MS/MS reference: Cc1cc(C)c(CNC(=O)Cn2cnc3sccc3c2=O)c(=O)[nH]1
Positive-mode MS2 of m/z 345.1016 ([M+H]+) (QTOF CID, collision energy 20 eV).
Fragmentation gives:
124.076   3.9, 136.076   100.0, 153.103   11.3, 193.007   17.0, 345.103   11.5
CCS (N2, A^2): 179.1
